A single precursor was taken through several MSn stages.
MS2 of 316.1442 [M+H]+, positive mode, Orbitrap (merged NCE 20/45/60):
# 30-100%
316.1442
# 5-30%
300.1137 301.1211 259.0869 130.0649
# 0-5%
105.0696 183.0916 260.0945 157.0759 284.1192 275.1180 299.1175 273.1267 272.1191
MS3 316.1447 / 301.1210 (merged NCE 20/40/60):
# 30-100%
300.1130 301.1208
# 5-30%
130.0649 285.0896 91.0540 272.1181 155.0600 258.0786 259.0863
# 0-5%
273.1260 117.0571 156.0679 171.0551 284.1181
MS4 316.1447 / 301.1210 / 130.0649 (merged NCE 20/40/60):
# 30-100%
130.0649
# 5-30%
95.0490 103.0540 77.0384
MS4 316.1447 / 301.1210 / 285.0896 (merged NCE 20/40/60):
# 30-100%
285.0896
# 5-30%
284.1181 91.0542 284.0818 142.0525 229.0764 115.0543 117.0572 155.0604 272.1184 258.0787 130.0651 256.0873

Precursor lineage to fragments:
C20H18N3O+, minus CH3 gives C19H15N3O+, minus CH4 gives C18H11N3O+
Which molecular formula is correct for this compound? C20H17N3O
Which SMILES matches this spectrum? n1c(C)c(-c2ccccc2)c2nccc(-c3ccccc3OC)n12
